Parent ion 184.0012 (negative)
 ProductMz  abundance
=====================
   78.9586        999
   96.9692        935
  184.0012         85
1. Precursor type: [M-H]-
2. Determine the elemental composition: C3H8NO6P
3. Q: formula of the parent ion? C3H7NO6P-
4. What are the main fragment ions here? 96.9692 H2O4P-; 78.9586 O3P-
5. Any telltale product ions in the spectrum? 96.9692 = dihydrogen phosphate; 78.9586 = metaphosphate
6. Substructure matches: carboxylic acid, primary amine, phosphate
7. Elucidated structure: C(=O)(O)C(N)COP(=O)(O)O
8. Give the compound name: dl-O-Phosphoserine
9. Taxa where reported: Escherichia coli, Homo sapiens, Caenorhabditis elegans and 1 more
10. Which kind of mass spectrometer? Orbitrap ID-X
11. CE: merged NCE 15/20/60
